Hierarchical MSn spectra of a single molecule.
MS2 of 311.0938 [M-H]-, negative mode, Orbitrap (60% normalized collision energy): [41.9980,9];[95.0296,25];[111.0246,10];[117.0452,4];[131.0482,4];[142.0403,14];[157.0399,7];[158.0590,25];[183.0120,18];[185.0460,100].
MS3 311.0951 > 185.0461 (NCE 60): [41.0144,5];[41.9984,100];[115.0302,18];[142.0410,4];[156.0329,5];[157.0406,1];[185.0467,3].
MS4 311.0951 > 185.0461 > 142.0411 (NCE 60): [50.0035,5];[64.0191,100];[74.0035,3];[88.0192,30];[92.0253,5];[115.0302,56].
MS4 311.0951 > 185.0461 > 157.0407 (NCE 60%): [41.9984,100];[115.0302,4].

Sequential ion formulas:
C16H12FN4O2- -(C7H7FO)-> C9H5N4O- -(CHNO)-> C8H4N3-
C16H12FN4O2- -(C7H7FO)-> C9H5N4O- -(N2)-> C9H5N2O-
FORMULA	C16H13FN4O2
SMILES	COc1ccc(F)cc1C(=O)Nc1cccc(-c2ncn[nH]2)c1
